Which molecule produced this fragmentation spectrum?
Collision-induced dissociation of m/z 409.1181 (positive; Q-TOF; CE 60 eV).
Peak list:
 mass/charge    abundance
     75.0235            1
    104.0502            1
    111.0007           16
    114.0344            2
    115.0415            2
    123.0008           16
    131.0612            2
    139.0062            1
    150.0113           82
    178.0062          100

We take [M+H]+, so the intact neutral weighs 409.1181 - 1.0073 = 408.1108 Da.
10 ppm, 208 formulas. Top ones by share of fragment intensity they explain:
C15H14F2N8O4 +0.5 ppm, 100%
C17H20N4O6S +1.1 ppm, 100%
C20H17ClN6O2 +1.6 ppm, 100%
Equally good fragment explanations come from C20H17ClN6O2 and C15H14F2N8O4. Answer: C20H17ClN6O2, with +1.6 ppm error and RDBE 15.
Annotated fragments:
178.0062 C9H5ClNO+, loss of C11H13N5O
150.0113 C8H5ClN+, loss of C12H13N5O2
111.0007 C6H4Cl+, loss of C14H14N6O2
Putative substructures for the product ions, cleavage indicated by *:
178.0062 *c1onc(-c2ccccc2Cl)c1*
111.0007 *c1ccccc1Cl
It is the C20H17ClN6O2 compound drawn as CCc1onc(-c2ccccc2Cl)c1C(=O)NCc1nnnn1-c1ccccc1.
